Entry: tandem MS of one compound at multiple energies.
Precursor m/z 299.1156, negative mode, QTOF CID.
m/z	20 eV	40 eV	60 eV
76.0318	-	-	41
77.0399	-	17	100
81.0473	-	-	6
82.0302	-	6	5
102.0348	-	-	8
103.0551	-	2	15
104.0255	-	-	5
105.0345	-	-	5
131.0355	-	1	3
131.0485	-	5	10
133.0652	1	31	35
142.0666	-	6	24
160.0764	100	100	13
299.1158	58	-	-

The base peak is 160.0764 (C10H10NO-) when the collision energy is low and 77.0399 (C6H5-) when it is high.
How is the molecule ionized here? [M-H]-
Top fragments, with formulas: 160.0764 C10H10NO-, 142.0666 C10H8N-, 77.0399 C6H5-, 76.0318 C6H4-
What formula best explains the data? C15H16N4O3
Any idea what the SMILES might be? Cn1cc(CN(C(=O)c2ccc(C(=O)O)cc2)C2CC2)nn1
